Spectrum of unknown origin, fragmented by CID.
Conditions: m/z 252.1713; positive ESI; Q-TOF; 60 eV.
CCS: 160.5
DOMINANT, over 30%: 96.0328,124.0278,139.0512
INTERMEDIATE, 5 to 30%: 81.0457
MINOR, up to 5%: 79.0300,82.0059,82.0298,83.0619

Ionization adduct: [M+H]+. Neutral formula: C13H21N3O2. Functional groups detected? amide, methoxy, pyrazole. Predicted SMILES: C1C(C(C)(C)C)CN1C(=O)c1cc(OC)n(C)n1. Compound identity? 3-(3-tert-butylazetidine-1-carbonyl)-5-methoxy-1-methyl-1H-pyrazole.
